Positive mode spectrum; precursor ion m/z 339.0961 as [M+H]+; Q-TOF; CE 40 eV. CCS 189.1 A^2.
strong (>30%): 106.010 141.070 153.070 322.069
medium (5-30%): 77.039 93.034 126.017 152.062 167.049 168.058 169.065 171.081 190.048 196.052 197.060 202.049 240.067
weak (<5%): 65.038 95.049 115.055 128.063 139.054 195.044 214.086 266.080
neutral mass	338.0878
precursor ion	C16H14F3N2O3+
fragments	322.069 C16H11F3NO3+; 169.065 C12H9O+; 153.070 C12H9+; 141.070 C11H9+; 106.010 C3H2F2NO+
neutral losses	H3N (ammonia) to 322.069
diagnostic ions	77.039 = phenyl
formula	C16H13F3N2O3
rdbe	10
groups	amide, benzene ring, trifluoromethyl
smiles	NC(=O)c1ccc(Oc2ccc(C(=O)NCC(F)(F)F)cc2)cc1
name	4-{4-[(2,2,2-trifluoroethyl)carbamoyl]phenoxy}benzamide
